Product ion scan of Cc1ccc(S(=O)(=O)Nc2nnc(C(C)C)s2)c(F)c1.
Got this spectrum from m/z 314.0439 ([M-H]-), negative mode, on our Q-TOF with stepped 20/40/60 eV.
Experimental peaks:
MZ, height
149.053, 106
161.018, 256
162.025, 152
213.014, 999
225.988, 639
226.995, 554
294.038, 101
314.045, 179
